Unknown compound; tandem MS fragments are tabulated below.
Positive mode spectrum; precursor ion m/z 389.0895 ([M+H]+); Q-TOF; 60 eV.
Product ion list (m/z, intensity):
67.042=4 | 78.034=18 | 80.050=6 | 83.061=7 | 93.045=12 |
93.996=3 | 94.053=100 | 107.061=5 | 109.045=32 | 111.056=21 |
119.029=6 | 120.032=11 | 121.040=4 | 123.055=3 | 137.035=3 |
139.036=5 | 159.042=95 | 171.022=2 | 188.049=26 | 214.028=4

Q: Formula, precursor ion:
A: C15H16F3N4O3S+
Q: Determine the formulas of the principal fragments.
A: 159.042 C8H6F3+; 120.032 C6H4N2O+; 119.029 C8H4F+; 109.045 C7H6F+; 94.053 C5H6N2+; 93.045 C5H5N2+; 80.050 C5H6N+; 78.034 C5H4N+
Q: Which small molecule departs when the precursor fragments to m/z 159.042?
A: C7H10N4O3S
Q: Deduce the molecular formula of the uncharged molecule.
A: C15H15F3N4O3S
Q: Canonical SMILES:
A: CNS(=O)(=O)c1ccc(NC(=O)NCc2cccc(C(F)(F)F)c2)nc1
